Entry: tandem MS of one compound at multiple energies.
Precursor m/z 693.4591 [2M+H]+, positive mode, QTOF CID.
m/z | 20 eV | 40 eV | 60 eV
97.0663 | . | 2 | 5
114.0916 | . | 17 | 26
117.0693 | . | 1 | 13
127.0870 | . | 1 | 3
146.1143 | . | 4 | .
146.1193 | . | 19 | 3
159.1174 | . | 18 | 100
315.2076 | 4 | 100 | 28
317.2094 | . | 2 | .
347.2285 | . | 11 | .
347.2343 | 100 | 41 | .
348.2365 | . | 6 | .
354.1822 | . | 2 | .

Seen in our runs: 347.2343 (C20H31N2O3+) tops the low-energy scan, 159.1174 (C12H15+) tops the high-energy scan.
Question: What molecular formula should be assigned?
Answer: C20H30N2O3
Question: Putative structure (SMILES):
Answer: COC1(CNC(=O)NC2c3ccccc3CCC2(C)C)CCOCC1
